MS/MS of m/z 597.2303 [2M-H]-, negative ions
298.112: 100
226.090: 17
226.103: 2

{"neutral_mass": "299.1191", "formula": "C14H21NO4S", "fragments": "298.112 C14H20NO4S-, 226.090 C11H16NO2S-", "smiles": "CCc1ccccc1S(=O)(=O)N(CCC(=O)O)C(C)C", "instrument": "Bruker timsTOF Pro 2", "collision_energy": "20 eV", "ccs": "235.5"}
